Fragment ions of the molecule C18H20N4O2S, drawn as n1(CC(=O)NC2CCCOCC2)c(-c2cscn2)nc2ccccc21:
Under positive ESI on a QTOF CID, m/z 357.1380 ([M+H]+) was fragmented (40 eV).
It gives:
intense (above 30% of base peak): 214.0441 | moderate (5-30%): 202.0443 242.0387 259.0661 357.1387 | faint (below 5%): 187.0334
